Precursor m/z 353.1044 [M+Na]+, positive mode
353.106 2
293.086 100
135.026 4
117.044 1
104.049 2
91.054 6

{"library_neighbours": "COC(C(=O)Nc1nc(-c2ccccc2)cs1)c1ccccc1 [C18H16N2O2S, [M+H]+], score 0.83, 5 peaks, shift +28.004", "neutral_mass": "330.1150", "formula": "C16H18N4O2S", "groups": "amide, thiophene, pyrazole", "smiles": "Cc1noc(C)c1CC(=O)NCC(c1cccs1)n1cccn1", "instrument": "Orbitrap ID-X", "collision_energy": "NCE 30%"}
